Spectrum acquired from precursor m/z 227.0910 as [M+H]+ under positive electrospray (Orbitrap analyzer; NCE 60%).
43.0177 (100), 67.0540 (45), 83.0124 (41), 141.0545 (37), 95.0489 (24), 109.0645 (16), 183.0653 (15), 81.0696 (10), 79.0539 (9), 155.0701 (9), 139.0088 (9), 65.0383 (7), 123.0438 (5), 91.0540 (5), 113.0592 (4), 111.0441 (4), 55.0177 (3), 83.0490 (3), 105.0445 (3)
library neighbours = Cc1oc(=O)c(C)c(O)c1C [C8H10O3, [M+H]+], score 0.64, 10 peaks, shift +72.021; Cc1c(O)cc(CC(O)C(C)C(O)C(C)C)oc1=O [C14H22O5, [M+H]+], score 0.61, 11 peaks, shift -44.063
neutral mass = 226.0841
candidate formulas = C9H16F2O2S (-0.8 ppm), C11H14O5 (-1.8 ppm), C7H10F4N4 (-1.9 ppm), C6H15ClN4O3 (+2.0 ppm), C12H15FOS (+4.2 ppm)
formula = C11H14O5
class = Pyranones and derivatives
smiles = OC1(C)c2oc(=O)c(C)c(O)c2COC1C
